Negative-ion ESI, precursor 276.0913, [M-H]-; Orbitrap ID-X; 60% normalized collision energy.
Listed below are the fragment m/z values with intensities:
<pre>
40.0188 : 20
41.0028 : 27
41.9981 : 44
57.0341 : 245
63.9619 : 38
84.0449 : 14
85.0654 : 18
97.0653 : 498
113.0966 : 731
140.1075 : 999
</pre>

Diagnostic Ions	41.9981 = cyanate
Formula	C11H19NO5S
Smiles	CCCCCC(=O)N1CCS(=O)(=O)CC1C(=O)O
